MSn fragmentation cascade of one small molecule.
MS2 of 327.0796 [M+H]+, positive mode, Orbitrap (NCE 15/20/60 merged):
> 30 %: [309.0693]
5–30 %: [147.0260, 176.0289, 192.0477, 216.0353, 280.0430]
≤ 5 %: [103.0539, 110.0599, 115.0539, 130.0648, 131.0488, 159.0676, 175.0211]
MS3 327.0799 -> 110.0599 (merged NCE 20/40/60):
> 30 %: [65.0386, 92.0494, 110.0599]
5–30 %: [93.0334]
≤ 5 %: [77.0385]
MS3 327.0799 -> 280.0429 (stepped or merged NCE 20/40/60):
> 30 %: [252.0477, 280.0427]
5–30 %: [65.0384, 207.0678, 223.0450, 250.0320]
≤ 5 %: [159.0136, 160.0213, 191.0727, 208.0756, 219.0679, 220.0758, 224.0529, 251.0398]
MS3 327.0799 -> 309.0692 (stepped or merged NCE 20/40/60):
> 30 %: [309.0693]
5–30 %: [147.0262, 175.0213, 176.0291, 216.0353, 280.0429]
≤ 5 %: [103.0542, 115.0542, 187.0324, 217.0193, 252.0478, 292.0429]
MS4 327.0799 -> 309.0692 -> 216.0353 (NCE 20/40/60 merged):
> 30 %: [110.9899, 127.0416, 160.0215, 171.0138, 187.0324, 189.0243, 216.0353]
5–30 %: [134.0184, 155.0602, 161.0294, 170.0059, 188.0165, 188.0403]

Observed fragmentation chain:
C17H15N2O3S+ -(CH5NO)-> C16H10NO2S+
C17H15N2O3S+ -(H2O)-> C17H13N2O2S+
- Molecular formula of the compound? C17H14N2O3S
- Putative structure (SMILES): OC(CNc1nc2ccccc2o1)c1ccc(-c2ccco2)s1
